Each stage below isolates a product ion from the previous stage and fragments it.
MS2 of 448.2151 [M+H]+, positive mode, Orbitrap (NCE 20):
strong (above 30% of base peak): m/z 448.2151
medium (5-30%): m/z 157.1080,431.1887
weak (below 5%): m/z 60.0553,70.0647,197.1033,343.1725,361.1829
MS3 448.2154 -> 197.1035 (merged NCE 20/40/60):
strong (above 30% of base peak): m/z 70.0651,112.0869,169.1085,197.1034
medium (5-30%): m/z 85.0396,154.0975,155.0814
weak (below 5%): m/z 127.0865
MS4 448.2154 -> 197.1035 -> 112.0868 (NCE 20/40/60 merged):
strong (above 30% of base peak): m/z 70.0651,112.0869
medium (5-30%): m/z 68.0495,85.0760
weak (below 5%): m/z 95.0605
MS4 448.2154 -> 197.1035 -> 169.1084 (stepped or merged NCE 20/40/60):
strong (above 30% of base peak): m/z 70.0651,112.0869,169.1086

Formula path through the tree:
C16H30N7O8+ -(C8H17N3O6)-> C8H13N4O2+ -(C3H3NO2)-> C5H10N3+
C16H30N7O8+ -(C8H17N3O6)-> C8H13N4O2+ -(CO)-> C7H13N4O+
FORMULA	C16H29N7O8
SMILES	NC(N)=NCCCC(N)C(=O)NCC(=O)NC(CCC(=O)O)C(=O)NC(CO)C(=O)O
NAME	Arg-gly-glu-ser
